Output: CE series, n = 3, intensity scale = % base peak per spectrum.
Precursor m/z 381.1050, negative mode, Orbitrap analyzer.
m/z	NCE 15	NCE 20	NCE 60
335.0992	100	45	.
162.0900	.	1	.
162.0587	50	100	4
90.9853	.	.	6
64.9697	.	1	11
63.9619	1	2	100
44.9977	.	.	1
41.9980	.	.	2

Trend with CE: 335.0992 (C12H17F2N4O3S-) dominant early, 63.9619 (O2S-) dominant late.
Name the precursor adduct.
[M+HCOO]-
What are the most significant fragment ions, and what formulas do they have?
335.0992 C12H17F2N4O3S-; 162.0587 C6H12NO2S-; 64.9697 HO2S-; 63.9619 O2S-
Neutral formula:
C12H18F2N4O3S
Give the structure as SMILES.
CC1CCN(C(=O)Nc2cnn(CC(F)F)c2)CCS1(=O)=O
